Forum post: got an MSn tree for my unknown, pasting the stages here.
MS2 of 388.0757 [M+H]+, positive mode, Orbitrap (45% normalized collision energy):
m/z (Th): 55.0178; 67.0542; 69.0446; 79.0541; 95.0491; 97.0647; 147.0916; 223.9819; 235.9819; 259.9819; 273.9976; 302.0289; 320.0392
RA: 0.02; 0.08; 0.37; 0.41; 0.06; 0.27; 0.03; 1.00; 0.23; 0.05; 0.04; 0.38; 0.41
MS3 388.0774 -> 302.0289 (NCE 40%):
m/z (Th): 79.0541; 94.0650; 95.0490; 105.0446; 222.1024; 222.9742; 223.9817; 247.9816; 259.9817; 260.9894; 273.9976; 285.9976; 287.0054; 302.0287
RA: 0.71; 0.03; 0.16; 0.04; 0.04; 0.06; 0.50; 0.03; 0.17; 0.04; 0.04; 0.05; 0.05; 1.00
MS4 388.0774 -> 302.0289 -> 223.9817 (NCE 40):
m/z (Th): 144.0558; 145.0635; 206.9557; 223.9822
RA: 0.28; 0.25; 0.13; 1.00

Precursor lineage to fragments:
C17H19BrN5O+ -(C3H6N2O)-> C14H13BrN3+ -(C6H6)-> C8H7BrN3+
Question: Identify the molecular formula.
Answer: C17H18BrN5O
Question: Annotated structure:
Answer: c12cncc(Br)c1ccnc2NC1CC(Cn2ccnc2)CC1O
